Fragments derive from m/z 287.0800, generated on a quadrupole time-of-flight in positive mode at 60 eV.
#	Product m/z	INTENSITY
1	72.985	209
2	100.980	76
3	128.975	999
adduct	[M+H]+
neutral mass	286.0720
formula	C12H15ClN2O4
precursor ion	C12H16ClN2O4+
fragments	128.975 C5H2ClO2+; 100.980 C4H2ClO+; 72.985 C3H2Cl+
smiles	NC(=O)CC1(O)CCCN(C(=O)c2ccc(Cl)o2)C1
